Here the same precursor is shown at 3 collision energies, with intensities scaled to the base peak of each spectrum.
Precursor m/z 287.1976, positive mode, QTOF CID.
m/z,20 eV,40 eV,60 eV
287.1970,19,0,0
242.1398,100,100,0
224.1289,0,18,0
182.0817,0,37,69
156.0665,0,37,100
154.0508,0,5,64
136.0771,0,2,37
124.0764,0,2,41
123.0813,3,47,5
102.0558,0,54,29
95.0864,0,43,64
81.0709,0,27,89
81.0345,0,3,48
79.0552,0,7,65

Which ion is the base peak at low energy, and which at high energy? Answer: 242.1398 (C12H20NO4+) and 156.0665 (C7H10NO3+), respectively.
{"adduct": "[M+H]+", "fragments": "242.1398 C12H20NO4+, 224.1289 C12H18NO3+, 182.0817 C9H12NO3+, 156.0665 C7H10NO3+, 154.0508 C7H8NO3+, 136.0771 C8H10NO+, 124.0764 C7H10NO+, 123.0813 C8H11O+", "formula": "C14H26N2O4", "smiles": "CC1CCC(CCC(=O)N(CCN(C)C)CC(=O)O)O1"}
